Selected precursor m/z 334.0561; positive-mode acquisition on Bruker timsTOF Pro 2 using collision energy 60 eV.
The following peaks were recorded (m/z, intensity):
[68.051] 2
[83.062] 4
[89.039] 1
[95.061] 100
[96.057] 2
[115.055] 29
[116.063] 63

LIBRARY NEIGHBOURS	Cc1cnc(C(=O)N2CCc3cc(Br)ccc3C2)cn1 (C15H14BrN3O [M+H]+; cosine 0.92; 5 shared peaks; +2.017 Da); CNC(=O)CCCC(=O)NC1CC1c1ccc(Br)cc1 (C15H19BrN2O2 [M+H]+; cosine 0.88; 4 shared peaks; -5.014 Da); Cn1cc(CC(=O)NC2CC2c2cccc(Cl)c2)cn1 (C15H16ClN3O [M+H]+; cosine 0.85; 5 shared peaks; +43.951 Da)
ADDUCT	[M+H]+
NEUTRAL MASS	333.0477
FORMULA	C15H16BrN3O
SMILES	Cn1nccc1CNC(=O)C1(c2ccc(Br)cc2)CC1
NAME	1-(4-bromophenyl)-N-[(1-methyl-1H-pyrazol-5-yl)methyl]cyclopropane-1-carboxamide
